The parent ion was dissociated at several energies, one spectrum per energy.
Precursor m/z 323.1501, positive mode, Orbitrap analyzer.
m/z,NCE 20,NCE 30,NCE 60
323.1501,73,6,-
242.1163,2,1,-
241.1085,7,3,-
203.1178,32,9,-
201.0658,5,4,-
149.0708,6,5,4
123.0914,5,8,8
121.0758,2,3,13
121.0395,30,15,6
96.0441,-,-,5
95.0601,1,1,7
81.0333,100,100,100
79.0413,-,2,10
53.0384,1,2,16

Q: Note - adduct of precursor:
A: [M+H]+
Q: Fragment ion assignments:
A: 121.0758 C7H9N2+; 121.0395 C6H5N2O+; 81.0333 C5H5O+; 53.0384 C4H5+
Q: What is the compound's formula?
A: C18H18N4O2
Q: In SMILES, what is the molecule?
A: c12c(nn(C)c1C(=O)N(Cc1ccco1)c1ccccn1)CCC2
